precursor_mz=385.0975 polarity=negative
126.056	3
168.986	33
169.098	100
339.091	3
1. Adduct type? [M+HCOO]-
2. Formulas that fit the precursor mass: C16H18ClFN2O3 (+0.9 ppm), C10H20ClF3N2O5 (-5.8 ppm), C13H12N10S (+7.6 ppm), C11H16ClF3N6O (-9.8 ppm); 85 CHNOPSFCl formulas within 10 ppm
3. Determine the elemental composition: C16H18ClFN2O3
4. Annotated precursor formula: C17H19ClFN2O5-
5. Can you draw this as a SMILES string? NC(=O)C12CCOCC1CN(C(=O)Cc1ccc(F)cc1Cl)C2
6. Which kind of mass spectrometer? Bruker timsTOF Pro 2
7. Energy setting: 40 eV
8. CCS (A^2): 194.7
